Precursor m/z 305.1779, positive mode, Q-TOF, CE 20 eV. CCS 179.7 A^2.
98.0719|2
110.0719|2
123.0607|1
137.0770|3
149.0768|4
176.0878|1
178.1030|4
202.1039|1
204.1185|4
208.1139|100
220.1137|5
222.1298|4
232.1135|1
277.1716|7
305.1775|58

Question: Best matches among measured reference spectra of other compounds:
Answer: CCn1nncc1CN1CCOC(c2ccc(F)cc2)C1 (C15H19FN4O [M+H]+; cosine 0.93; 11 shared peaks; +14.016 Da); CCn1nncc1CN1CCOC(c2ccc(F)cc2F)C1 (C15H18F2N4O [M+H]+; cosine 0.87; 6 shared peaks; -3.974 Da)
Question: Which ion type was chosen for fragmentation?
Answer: [M+H]+
Question: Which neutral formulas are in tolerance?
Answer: C16H21FN4O (+2.2 ppm), C15H26ClFN2O (-3.8 ppm), C19H20N4 (+6.0 ppm), C11H21F5N4 (+6.5 ppm), C11H24N6O2S (+8.1 ppm); 17 CHNOPSFCl formulas within 10 ppm
Question: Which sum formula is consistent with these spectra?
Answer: C16H21FN4O
Question: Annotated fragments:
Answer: 208.1139 C12H15FNO+; 178.1030 C11H13FN+; 149.0768 C10H10F+
Question: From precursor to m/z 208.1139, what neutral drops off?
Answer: C4H7N3
Question: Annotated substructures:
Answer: tertiary amine; benzene ring; morpholine; aryl fluoride
Question: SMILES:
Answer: CCn1nncc1CN1CCOC(c2ccc(F)c(C)c2)C1
